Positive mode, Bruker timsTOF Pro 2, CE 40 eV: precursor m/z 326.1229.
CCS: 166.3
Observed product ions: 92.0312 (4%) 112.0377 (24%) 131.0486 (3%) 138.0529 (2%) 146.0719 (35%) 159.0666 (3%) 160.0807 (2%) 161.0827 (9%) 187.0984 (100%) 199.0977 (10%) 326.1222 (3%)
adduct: [M+H]+
formula: C14H14F3N5O
smiles: CN(c1ccc2nccnc2n1)C1CCN(CC(F)(F)F)C1=O
name: 3-[methyl({pyrido[2,3-b]pyrazin-6-yl})amino]-1-(2,2,2-trifluoroethyl)pyrrolidin-2-one
